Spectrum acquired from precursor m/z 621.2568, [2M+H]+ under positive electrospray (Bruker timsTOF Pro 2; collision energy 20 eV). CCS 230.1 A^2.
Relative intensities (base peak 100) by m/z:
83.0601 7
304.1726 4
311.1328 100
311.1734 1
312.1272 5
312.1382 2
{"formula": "C14H16F2N4O2", "smiles": "c1(F)cc(OCCNC(=O)NCc2cnn(C)c2)ccc1F"}
